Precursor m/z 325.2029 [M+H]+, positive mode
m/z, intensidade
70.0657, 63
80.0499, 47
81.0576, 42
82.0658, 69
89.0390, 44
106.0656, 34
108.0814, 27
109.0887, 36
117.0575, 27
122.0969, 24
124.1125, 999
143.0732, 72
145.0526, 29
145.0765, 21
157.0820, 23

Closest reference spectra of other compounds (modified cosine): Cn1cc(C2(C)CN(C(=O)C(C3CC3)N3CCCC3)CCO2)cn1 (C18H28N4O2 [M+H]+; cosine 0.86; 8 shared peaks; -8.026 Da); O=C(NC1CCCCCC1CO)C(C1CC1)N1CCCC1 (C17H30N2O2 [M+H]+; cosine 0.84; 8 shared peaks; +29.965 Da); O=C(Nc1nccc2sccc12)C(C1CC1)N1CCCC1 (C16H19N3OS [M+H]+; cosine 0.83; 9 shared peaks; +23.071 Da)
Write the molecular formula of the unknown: C19H24N4O
Assign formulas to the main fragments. 143.0732 C10H9N+; 124.1125 C8H14N+; 109.0887 C7H11N+; 89.0390 C7H5+; 82.0658 C5H8N+; 81.0576 C5H7N+; 80.0499 C5H6N+; 70.0657 C4H8N+
Signature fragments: 70.0657 = pyrrolinium (proline/pyrrolidine immonium)
Predicted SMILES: O=C(Nc1ccc(Cn2cccn2)cc1)C(C1CC1)N1CCCC1
What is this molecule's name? 2-cyclopropyl-N-{4-[(1H-pyrazol-1-yl)methyl]phenyl}-2-(pyrrolidin-1-yl)acetamide
Instrument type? Bruker timsTOF Pro 2
Which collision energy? 60 eV
Collision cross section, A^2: 190.1
